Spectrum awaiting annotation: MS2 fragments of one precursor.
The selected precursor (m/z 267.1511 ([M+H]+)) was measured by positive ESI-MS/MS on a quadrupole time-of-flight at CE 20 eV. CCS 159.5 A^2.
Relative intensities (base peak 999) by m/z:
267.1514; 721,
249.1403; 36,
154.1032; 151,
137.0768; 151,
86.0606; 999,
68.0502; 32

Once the [M+H]+ adduct is accounted for, M = 267.1511 - 1.0073 = 266.1438 Da.
13 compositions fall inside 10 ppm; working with C14H19FN2O2 (+2.9 ppm; RDBE 6).
Fragment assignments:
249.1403 C14H18FN2O+, loss of water (H2O)
154.1032 C9H13FN+, loss of C5H7NO2
137.0768 C9H10F+, loss of C5H10N2O2
86.0606 C4H8NO+, loss of C10H12FNO
68.0502 C4H6N+, loss of C10H14FNO2
Cleaved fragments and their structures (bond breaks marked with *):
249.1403 *C1CNC(C(=O)NCCc2ccc(F)cc2C)C1
154.1032 *NCCc1ccc(F)cc1C
137.0768 *CCc1ccc(F)cc1C
86.0606 *C1CC(O)CN1
It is N-[2-(4-fluoro-2-methylphenyl)ethyl]-4-hydroxypyrrolidine-2-carboxamide, C14H19FN2O2; SMILES string Cc1cc(F)ccc1CCNC(=O)C1CC(O)CN1.
